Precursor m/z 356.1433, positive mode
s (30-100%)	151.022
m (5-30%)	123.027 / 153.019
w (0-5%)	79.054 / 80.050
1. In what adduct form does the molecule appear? [M+H]+
2. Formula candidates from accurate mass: C19H21N3O2S (+1.6 ppm), C13H23ClF5NO2 (+6.4 ppm), C13H21ClF3N5O (-7.5 ppm), C15H17N9S (+9.2 ppm); 72 CHNOPSFCl formulas within 10 ppm
3. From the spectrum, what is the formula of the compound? C19H21N3O2S
4. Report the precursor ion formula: C19H22N3O2S+
5. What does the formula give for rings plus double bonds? 11
6. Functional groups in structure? amide; thioether; benzene ring; pyridine
7. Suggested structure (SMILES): CSc1ccc(C(=O)N2CCCN(C(=O)c3ccncc3)CC2)cc1
8. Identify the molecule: 1-[4-(methylsulfanyl)benzoyl]-4-(pyridine-4-carbonyl)-1,4-diazepane
9. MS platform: Bruker timsTOF Pro 2
10. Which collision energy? 40 eV
11. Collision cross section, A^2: 192.2
